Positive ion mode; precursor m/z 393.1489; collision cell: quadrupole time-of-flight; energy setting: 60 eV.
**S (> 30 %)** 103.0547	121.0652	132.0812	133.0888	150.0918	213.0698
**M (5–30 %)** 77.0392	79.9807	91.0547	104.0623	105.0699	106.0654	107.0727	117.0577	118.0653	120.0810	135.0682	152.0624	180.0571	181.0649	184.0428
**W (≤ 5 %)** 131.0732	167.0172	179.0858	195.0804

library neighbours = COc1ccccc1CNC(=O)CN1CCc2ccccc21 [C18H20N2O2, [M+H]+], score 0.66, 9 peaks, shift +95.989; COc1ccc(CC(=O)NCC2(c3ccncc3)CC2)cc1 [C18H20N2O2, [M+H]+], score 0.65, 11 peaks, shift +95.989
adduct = [M+H]+
formula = C19H24N2O5S
smiles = c1(OC)cccc(C(OC)C(=O)N(C)C(C)c2cccc(S(N)(=O)=O)c2)c1
name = 2-methoxy-2-(3-methoxyphenyl)-N-methyl-N-[1-(3-sulfamoylphenyl)ethyl]acetamide
